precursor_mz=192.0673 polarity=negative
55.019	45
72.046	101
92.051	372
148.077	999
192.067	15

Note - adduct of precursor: [M-H]-
Monoisotopic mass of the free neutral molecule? 193.0739
Neutral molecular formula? C10H11NO3
For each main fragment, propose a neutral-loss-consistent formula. 148.077 C9H10NO-, 92.051 C6H6N-, 72.046 C3H6NO-, 55.019 C3H3O-
Substructure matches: carboxylic acid; amide; benzene ring
Translate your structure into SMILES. CCC(=O)Nc1cccc(C(=O)O)c1
Instrument: Orbitrap ID-X
CE: NCE 30%
